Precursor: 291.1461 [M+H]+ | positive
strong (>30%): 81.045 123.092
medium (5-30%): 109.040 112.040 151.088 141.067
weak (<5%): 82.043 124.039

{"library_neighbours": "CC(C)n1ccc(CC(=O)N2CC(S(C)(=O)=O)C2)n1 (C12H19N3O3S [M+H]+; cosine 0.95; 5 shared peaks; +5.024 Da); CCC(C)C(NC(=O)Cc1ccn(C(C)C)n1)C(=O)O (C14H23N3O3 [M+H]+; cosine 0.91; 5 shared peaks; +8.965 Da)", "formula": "C14H18N4O3", "groups": "amide, imide, pyrrolidine, pyrazole", "smiles": "n1(C(C)C)ccc(CC(=O)N2CC3C(=O)NC(=O)C3C2)n1", "instrument": "Bruker timsTOF Pro 2", "collision_energy": "40 eV", "ccs": "170.4"}
